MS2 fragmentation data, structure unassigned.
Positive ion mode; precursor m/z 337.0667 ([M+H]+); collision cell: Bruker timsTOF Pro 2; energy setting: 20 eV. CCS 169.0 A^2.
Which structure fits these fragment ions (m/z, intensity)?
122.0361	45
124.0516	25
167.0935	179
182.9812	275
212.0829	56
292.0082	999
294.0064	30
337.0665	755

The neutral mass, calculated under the [M+H]+ assumption, is 337.0667 - 1.0073 = 336.0594 Da.
The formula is C14H17BrN4O (+2.5 ppm, RDBE 8).
Identify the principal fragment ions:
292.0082 C12H11BrN3O+, loss of dimethylamine or ethylamine (C2H7N)
212.0829 C12H10N3O+, loss of C2H8BrN
182.9812 C8H8Br+, loss of C6H10N4O
167.0935 C7H11N4O+, loss of C7H7Br
122.0361 C5H4N3O+, loss of C9H14BrN
Answer: 5-{[(2-bromo-3-methylphenyl)methyl]amino}-N,N-dimethyl-1H-pyrazole-4-carboxamide; C14H17BrN4O; Cc1cccc(CNc2[nH]ncc2C(=O)N(C)C)c1Br
